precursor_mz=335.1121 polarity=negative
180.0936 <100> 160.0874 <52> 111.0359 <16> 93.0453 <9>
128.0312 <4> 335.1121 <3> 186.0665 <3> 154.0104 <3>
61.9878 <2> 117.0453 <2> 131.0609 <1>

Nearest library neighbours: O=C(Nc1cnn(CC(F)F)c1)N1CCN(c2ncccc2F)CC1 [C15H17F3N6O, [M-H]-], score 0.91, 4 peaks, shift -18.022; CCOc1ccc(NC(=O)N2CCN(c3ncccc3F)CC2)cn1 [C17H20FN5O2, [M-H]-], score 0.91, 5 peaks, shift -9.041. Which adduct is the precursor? [M-H]-. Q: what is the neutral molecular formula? C16H15F3N4O. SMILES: c1(F)cc(F)cc(NC(=O)N2CCN(c3ncccc3F)CC2)c1. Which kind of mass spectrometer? Orbitrap ID-X. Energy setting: 30% (normalized).
